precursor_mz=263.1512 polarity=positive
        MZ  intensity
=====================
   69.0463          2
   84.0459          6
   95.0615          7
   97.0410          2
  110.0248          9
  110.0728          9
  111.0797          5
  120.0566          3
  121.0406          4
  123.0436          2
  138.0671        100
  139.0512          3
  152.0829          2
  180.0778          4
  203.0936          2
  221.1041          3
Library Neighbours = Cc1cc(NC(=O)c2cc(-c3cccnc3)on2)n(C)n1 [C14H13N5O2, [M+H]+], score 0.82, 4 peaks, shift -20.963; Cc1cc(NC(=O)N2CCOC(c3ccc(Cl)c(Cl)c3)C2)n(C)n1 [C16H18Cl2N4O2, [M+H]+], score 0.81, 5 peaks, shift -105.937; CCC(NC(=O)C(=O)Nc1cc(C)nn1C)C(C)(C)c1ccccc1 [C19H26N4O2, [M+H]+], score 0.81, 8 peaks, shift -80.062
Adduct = [M+H]+
Neutral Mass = 262.1430
Formula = C13H18N4O2
Precursor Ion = C13H19N4O2+
Smiles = Cc1cc(C(=O)Nc2c(C)nn(C(C)C)c2C)no1
Instrument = Bruker timsTOF Pro 2
Collision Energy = 40 eV
Ccs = 165.8
